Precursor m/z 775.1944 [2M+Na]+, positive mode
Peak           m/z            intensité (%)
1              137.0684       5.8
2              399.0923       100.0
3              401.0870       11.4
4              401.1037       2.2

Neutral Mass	376.1028
Formula	C17H20N4O2S2
Fragments	137.0684 C5H10N2NaO+
Smiles	Cc1csc(Sc2ccc(NC(=O)NC3CCCNC3=O)c(C)c2)n1
Instrument	Bruker timsTOF Pro 2
Collision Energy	40 eV
Ccs	250.6
